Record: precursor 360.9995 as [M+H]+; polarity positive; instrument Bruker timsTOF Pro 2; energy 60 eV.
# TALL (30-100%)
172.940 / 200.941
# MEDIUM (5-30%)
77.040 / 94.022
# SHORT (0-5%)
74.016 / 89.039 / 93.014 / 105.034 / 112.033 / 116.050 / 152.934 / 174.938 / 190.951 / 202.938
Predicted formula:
C16H10BrFN2O2
What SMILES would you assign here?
O=C(Nc1cc(-c2ccccc2)on1)c1cc(F)ccc1Br
